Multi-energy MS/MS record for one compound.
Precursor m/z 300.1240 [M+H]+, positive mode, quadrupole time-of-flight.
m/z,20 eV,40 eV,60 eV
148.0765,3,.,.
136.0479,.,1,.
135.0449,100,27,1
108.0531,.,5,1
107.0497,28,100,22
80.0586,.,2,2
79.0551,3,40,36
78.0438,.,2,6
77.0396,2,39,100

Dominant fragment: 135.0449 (C8H7O2+) at low energy, 77.0396 (C6H5+) at high energy.
1. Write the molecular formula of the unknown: C17H17NO4
2. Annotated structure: COC(=O)Cc1ccccc1NC(=O)c1ccoc1C1CC1
